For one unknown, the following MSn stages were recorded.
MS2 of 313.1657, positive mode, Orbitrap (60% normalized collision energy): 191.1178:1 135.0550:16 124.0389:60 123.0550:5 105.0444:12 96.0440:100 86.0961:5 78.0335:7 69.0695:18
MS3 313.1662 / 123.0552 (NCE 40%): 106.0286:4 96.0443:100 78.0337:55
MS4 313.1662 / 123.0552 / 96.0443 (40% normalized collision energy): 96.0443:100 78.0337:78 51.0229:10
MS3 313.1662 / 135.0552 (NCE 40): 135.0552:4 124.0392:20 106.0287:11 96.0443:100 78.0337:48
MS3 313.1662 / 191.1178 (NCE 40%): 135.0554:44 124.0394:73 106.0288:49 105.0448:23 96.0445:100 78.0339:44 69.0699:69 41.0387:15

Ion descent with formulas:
C17H21N4O2+, minus C11H14N2O gives C6H7N2O+, minus CHN gives C5H6NO+
C17H21N4O2+, minus C10H14N2O gives C7H7N2O+
C17H21N4O2+, minus C6H6N2O gives C11H15N2O+
Identify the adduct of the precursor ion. [M+H]+. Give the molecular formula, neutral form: C17H20N4O2. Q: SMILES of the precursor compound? O=C(NCCCCCNC(=O)c1ccccn1)c1ccccn1.
